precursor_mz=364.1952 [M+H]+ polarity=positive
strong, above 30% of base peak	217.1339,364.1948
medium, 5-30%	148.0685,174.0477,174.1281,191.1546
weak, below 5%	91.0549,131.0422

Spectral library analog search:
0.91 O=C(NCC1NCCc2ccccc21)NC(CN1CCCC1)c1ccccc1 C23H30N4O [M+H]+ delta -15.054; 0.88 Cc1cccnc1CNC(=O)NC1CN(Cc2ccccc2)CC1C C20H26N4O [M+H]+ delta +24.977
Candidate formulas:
C18H23F2N5O (+2.4 ppm), C12H25N7O6 (+3.6 ppm), C14H29ClF3N3O2 (-5.8 ppm), C17H31Cl2N3O (+9.7 ppm); 38 CHNOPSFCl formulas within 10 ppm
MolecularFormula:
C18H23F2N5O
Putative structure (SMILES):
O=C(NCc1nccn1C(F)F)NC1CCCN(Cc2ccccc2)C1
Name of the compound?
1-(1-benzylpiperidin-3-yl)-3-{[1-(difluoromethyl)-1H-imidazol-2-yl]methyl}urea
Instrument:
Bruker timsTOF Pro 2
Which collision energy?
20 eV
CCS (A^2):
185.0
